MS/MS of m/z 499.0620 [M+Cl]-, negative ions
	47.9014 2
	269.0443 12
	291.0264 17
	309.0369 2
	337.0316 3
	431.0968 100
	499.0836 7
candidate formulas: C21H16F4N4O2S (-0.9 ppm), C21H17ClN8OS (-1.8 ppm), C18H22F6O3S2 (+2.5 ppm), C20H22FN4O2PS2 (+4.3 ppm); 213 CHNOPSFCl formulas within 5 ppm
formula: C21H16F4N4O2S
name: Enzalutamide
smiles: CNC(=O)c1ccc(N2C(=S)N(c3ccc(C#N)c(C(F)(F)F)c3)C(=O)C2(C)C)cc1F
instrument: Orbitrap ID-X
collision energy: NCE 20%
